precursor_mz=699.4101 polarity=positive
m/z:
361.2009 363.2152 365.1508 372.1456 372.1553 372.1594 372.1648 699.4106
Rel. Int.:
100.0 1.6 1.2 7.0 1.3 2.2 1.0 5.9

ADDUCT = [2M+Na]+
FORMULA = C20H26N4O
FRAGMENTS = 361.2009 C20H26N4NaO+
INSTRUMENT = Bruker timsTOF Pro 2
COLLISION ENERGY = 20 eV
CCS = 261.0
